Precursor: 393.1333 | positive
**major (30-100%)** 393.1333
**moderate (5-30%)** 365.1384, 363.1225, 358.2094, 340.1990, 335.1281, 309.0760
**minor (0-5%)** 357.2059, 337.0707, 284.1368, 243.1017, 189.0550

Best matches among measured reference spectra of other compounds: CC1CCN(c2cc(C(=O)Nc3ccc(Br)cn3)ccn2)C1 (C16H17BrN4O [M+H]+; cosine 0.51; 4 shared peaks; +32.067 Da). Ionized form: [M+H-H2O]+. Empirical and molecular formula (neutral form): C23H22O7. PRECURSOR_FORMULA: C23H21O6+. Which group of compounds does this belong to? Isoflavonoids / Rotenoids. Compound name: Usararotenoid C. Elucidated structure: COc1ccc2c(c1CC=C(C)C)OC1COc3cc4c(cc3C1(O)C2=O)OCO4. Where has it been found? Millettia usaramensis. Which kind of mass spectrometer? Orbitrap ID-X. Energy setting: NCE 20.
